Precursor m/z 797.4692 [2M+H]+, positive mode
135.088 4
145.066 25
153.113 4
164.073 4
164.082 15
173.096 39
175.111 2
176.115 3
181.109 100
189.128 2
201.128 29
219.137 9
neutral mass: 398.2318
formula: C22H30N4O3
smiles: CCOc1ccc(C2(CNC3CCN(c4cnn(C)c4)C3=O)CCOCC2)cc1
name: 3-({[4-(4-ethoxyphenyl)oxan-4-yl]methyl}amino)-1-(1-methyl-1H-pyrazol-4-yl)pyrrolidin-2-one
instrument: Bruker timsTOF Pro 2
collision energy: 60 eV
ccs: 279.0
